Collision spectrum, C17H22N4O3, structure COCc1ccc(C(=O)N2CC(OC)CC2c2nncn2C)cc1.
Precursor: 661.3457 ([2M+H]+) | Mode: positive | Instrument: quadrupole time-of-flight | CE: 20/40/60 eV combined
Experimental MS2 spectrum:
149.0607:42[C9H9O2+] 232.1089:4 248.1284:6[C14H18NO3+] 299.1505:5[C16H19N4O2+] 331.1777:100[C17H23N4O3+]
